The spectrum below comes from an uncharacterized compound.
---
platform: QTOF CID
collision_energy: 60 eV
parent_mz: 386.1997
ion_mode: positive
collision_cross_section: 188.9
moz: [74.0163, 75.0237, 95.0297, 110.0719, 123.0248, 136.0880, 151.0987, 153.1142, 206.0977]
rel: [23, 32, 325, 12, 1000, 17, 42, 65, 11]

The [M+H]+ assignment implies a neutral mass of 386.1997 - 1.0073 = 385.1924 Da.
Accurate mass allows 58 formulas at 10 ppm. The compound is C20H24FN5O2 (+2.6 ppm, 11 rings plus double bonds).
Candidate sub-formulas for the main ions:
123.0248 C7H4FO+, loss of C13H21N5O
95.0297 C6H4F+, loss of C14H21N5O2
Answer: C20H24FN5O2, c1(C2CCN(C(=O)C3CCCN(C(=O)c4ccc(F)cc4)C3)CC2)nnc[nH]1
